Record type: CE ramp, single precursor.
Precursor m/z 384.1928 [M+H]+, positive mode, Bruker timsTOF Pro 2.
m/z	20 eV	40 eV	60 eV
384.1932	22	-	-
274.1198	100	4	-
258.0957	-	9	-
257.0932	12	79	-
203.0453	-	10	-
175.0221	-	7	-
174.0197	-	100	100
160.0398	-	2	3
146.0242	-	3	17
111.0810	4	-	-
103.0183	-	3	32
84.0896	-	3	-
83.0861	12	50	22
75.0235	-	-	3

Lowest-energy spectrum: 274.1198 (C14H16N3O3+) on top. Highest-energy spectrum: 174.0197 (C9H4NO3+) on top.
fragments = 274.1198 C14H16N3O3+; 257.0932 C14H13N2O3+; 174.0197 C9H4NO3+; 146.0242 C8H4NO2+; 103.0183 C7H3O+; 83.0861 C6H11+
formula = C21H25N3O4
smiles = O=C1NC(=O)c2cc(C(=O)N3CCC(NC(=O)C4CCCCC4)CC3)ccc21
